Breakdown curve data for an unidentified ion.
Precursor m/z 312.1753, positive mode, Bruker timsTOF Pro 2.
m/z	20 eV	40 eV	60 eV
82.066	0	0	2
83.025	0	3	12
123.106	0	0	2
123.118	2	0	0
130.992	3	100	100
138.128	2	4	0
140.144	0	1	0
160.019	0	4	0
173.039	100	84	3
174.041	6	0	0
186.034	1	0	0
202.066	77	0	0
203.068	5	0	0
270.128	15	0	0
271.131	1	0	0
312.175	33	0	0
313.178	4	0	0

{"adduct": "[M+H]+", "formula": "C15H25N3O2S", "smiles": "CC(C)n1cc(S(=O)(=O)N2CC=C(C(C)(C)C)CC2)cn1", "name": "4-tert-butyl-1-{[1-(propan-2-yl)-1H-pyrazol-4-yl]sulfonyl}-1,2,3,6-tetrahydropyridine"}
